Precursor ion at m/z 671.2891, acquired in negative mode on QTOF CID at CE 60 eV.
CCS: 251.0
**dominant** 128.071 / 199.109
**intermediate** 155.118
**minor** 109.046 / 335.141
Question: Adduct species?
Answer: [2M-H]-
Question: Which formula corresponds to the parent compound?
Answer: C17H21FN2O4
Question: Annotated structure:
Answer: CN(CC(=O)N1CCCC(C(=O)O)C1)C(=O)Cc1ccccc1F
